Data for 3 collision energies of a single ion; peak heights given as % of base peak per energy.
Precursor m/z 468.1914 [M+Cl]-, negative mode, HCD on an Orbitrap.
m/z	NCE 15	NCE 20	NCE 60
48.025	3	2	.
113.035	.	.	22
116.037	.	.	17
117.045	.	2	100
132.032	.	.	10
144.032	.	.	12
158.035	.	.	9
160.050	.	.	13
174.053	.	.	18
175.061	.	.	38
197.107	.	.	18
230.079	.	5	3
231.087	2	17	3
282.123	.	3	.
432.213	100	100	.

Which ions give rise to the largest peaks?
432.213 C23H26N7O2-
Best-fit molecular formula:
C23H27N7O2
Structure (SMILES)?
c1(-n2nnnc2C2(Nc3ccccc3)CCCCC2)ccc(C(=O)NNC(=O)CC)cc1
What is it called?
4-[5-(1-anilinocyclohexyl)tetrazol-1-yl]-N'-propanoylbenzohydrazide
